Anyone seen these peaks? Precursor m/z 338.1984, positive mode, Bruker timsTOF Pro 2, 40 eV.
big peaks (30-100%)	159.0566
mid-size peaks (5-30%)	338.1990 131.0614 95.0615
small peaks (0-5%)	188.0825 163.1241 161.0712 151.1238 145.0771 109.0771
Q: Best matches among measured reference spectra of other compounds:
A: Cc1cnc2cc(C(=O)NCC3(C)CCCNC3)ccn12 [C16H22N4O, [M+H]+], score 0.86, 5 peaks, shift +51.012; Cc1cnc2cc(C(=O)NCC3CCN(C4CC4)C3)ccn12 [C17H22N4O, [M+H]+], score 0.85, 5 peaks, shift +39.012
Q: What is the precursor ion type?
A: [M+H]+
Q: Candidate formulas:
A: C16H32FNOS2 (+0.6 ppm), C19H23N5O (+2.6 ppm), C15H28FNO6 (+3.1 ppm), C14H23F4N5 (+6.4 ppm); 22 CHNOPSFCl formulas within 10 ppm
Q: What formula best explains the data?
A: C19H23N5O
Q: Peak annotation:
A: 188.0825 C10H10N3O+, 159.0566 C9H7N2O+, 131.0614 C8H7N2+, 95.0615 C5H7N2+
Q: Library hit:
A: 5-[3,3-dimethyl-4-(1-methyl-1H-pyrazol-4-yl)pyrrolidine-1-carbonyl]-1-methyl-1H-1,3-benzodiazole
Q: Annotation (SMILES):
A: c1c(C(=O)N2CC(c3cnn(C)c3)C(C)(C)C2)ccc2c1ncn2C
